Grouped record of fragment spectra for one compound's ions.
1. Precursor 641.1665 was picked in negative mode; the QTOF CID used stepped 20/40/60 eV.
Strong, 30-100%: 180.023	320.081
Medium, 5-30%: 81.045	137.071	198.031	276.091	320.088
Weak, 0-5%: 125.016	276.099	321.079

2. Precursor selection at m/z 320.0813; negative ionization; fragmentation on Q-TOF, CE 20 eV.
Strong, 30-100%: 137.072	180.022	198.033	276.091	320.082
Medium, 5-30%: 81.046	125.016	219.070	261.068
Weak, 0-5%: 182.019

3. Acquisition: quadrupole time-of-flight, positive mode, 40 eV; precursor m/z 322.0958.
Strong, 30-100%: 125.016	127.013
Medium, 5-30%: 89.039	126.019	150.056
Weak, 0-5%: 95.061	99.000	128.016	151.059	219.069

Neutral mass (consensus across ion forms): 321.0869 from 641.1665 as [2M-H]-, 321.0886 from 320.0813 as [M-H]-, 321.0885 from 322.0958 as [M+H]+
FORMULA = C15H16ClN3O3
FRAGMENTS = from the [M-H]- precursor, 276.091 C14H15ClN3O-; 198.033 C9H9ClNO2-; 180.022 C9H7ClNO-; 137.072 C7H9N2O-; 81.046 C4H5N2-
SMILES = c1cc(CN(CC(=O)O)C(=O)Cn2cc(C)cn2)ccc1Cl
